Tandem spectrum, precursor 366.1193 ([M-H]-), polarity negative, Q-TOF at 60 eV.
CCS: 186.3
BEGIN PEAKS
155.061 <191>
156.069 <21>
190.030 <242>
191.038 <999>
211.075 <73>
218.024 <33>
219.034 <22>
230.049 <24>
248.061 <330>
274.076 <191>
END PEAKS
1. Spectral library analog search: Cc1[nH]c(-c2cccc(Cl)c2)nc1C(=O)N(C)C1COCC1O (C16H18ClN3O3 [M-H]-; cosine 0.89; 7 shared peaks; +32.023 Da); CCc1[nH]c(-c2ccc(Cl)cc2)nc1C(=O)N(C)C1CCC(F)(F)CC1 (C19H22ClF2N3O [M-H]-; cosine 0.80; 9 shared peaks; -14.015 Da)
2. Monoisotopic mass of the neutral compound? 367.1263
3. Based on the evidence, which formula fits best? C18H20ClF2N3O
4. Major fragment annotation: 274.076 C14H13ClN3O-, 248.061 C12H11ClN3O-, 211.075 C12H9N3O-, 191.038 C10H8ClN2-, 155.061 C10H7N2-
5. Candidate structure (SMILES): C1CC(N(C)C(=O)c2nc(-c3cccc(Cl)c3)[nH]c2C)CCC1(F)F
